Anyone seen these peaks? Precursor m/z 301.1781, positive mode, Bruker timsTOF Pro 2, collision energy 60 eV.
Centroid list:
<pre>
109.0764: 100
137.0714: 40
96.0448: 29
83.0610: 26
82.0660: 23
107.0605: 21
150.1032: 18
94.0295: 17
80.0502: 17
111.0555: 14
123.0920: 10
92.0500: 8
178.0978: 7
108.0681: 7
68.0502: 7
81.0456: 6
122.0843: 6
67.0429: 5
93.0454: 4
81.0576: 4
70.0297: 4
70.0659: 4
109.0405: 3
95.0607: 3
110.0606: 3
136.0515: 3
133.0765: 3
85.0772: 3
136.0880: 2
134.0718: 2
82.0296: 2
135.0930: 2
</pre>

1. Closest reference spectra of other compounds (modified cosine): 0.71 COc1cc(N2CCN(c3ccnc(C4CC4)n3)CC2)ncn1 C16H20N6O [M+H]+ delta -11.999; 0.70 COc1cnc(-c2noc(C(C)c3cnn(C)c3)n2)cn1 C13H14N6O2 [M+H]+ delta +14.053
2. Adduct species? [M+H]+
3. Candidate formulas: C13H25N4O2P (-2.3 ppm), C15H20N6O (+3.2 ppm), C10H20F4N6 (+7.5 ppm), C16H25FO4 (-9.5 ppm); 22 CHNOPSFCl formulas within 10 ppm
4. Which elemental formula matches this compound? C15H20N6O
5. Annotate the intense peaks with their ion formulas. 150.1032 C8H12N3+, 137.0714 C7H9N2O+, 111.0555 C5H7N2O+, 109.0764 C6H9N2+, 107.0605 C6H7N2+, 94.0295 C5H4NO+, 92.0500 C6H6N+, 83.0610 C4H7N2+
6. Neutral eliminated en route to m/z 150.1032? C7H9N3O
7. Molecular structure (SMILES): c1(N2CCN(c3cc(OC)ncn3)CC2)nc(C)ncc1C
8. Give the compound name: 4-[4-(6-methoxypyrimidin-4-yl)piperazin-1-yl]-2,5-dimethylpyrimidine
